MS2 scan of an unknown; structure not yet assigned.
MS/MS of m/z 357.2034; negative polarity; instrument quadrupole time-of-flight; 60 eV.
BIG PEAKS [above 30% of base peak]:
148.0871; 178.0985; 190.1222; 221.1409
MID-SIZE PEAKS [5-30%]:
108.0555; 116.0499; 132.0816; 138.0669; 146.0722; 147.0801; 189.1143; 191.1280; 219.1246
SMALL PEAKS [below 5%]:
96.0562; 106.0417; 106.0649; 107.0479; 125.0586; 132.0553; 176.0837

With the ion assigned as [M-H]-, the free molecule has mass 357.2034 + 1.0073 = 358.2107.
Accurate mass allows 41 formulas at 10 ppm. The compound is C18H26N6O2 (-2.9 ppm, 9 rings plus double bonds).
Sub-formulas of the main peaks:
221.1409 C11H17N4O-, loss of C7H8N2O
178.0985 C9H12N3O-, loss of C9H13N3O
148.0871 C8H10N3-, loss of C10H15N3O2
146.0722 C8H8N3-, loss of C10H17N3O2
138.0669 C6H8N3O-, loss of C12H17N3O
Each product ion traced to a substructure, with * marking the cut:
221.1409 *N1CC(c2nc(COC)n[nH]2)C(C2CC2)C1
138.0669 *CC(*)c1nc(COC)n[nH]1
So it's CCn1cc(CC(=O)N2CC(c3nc(COC)n[nH]3)C(C3CC3)C2)cn1, which fits C18H26N6O2.
Stereo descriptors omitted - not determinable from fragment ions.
